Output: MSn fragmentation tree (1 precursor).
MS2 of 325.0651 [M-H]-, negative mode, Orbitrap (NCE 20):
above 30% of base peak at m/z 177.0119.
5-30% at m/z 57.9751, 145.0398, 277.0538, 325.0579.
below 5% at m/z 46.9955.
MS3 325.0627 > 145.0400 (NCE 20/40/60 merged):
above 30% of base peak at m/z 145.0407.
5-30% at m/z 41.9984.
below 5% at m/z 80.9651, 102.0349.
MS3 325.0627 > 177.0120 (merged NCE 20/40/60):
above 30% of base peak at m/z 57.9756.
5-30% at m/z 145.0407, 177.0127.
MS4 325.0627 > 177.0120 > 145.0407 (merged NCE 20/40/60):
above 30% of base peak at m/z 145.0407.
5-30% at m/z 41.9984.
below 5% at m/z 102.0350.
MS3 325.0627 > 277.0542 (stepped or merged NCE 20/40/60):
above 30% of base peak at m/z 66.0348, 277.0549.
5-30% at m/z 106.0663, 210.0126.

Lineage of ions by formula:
C17H13N2O3S- -(C9H8O2S)-> C8H5N2O-
C17H13N2O3S- -(C9H8O2)-> C8H5N2OS- -(S)-> C8H5N2O-
1. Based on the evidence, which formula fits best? C17H14N2O3S
2. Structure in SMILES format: Cc1ccc(O)c(C(=O)CSc2nnc(-c3ccccc3)o2)c1
